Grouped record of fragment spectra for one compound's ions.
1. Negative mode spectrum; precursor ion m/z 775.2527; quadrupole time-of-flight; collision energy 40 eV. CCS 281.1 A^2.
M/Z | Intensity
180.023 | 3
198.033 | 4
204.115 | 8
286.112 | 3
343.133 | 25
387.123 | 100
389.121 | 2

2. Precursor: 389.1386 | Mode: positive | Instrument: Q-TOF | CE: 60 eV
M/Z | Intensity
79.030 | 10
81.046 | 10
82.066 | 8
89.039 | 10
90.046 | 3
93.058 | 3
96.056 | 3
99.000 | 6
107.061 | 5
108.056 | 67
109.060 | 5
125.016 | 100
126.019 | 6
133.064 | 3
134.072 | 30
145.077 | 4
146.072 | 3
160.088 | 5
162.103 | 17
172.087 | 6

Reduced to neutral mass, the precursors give 388.1300 from 775.2527 as [2M-H]-, 388.1313 from 389.1386 as [M+H]+.
1. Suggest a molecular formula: C19H21ClN4O3
2. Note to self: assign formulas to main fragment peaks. from the [2M-H]- precursor, 387.123 C19H20ClN4O3-, 343.133 C18H20ClN4O-, 204.115 C11H14N3O-, 198.033 C9H9ClNO2-
3. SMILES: OC(=O)CN(Cc1ccc(Cl)cc1)C(=O)C1CCN(c2cnccn2)CC1
